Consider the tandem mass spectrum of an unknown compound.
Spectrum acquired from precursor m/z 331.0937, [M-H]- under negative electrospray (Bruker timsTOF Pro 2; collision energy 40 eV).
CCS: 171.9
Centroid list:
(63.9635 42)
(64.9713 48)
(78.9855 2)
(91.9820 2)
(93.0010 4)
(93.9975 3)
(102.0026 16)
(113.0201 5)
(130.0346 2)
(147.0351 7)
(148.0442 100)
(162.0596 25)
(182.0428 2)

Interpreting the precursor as [M-H]- gives M = 331.0937 + 1.0073, i.e. 332.1010 Da.
formula_candidates=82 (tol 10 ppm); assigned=C14H18F2N2O3S; error=+1.1 ppm; rdbe=6
Fragment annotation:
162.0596 C6H12NO2S-, loss of C8H5F2NO
148.0442 C5H10NO2S-, loss of C9H7F2NO
113.0201 C6H3F2-, loss of C8H14N2O3S
93.9975 CH4NO2S-, loss of C13H13F2NO
93.0010 C2H5O2S-, loss of C12H12F2N2O
64.9713 HO2S-, loss of C14H16F2N2O
63.9635 O2S-, loss of C14H17F2N2O
Output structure O=C(NCCS(=O)(=O)NCC1CCC1)c1cc(F)cc(F)c1, formula C14H18F2N2O3S.
